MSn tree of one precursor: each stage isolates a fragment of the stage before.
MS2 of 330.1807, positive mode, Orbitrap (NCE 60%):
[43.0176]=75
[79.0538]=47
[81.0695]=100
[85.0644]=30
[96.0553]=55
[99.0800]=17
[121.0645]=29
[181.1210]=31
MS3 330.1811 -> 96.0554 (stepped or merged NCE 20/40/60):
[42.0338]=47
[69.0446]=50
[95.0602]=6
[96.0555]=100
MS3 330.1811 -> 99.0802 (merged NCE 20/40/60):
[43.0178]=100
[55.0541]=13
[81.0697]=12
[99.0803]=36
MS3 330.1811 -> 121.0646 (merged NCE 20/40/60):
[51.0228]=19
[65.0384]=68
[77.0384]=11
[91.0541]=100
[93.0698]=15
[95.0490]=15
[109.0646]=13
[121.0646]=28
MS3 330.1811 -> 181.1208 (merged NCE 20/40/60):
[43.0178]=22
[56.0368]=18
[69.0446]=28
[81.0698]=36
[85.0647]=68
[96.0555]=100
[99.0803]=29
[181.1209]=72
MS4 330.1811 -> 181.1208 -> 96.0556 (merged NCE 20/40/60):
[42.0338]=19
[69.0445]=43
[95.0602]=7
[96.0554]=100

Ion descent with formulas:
C18H24N3O3+ -(C14H18O3)-> C4H6N3+
C18H24N3O3+ -(C12H13N3O2)-> C6H11O+
C18H24N3O3+ -(C10H15N3O2)-> C8H9O+
C18H24N3O3+ -(C9H9O2)-> C9H15N3O+ -(C5H9O)-> C4H6N3+
Adduct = [M+H]+
Formula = C18H23N3O3
Smiles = C1CCOC(Cn2cc(NC(=O)COc3ccccc3C)cn2)C1
